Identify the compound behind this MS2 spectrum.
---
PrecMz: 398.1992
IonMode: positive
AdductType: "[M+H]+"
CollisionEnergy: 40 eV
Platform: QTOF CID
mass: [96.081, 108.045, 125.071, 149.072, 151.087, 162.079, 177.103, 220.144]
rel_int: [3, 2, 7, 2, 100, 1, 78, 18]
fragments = 220.144 C12H18N3O+; 177.103 C10H13N2O+; 151.087 C8H11N2O+
formula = C21H24FN5O2
rdbe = 12
smiles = COc1ccnc(N2CCN(C(C)c3nc(-c4ccc(F)c(C)c4)no3)CC2)c1
name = 1-{1-[3-(4-fluoro-3-methylphenyl)-1,2,4-oxadiazol-5-yl]ethyl}-4-(4-methoxypyridin-2-yl)piperazine
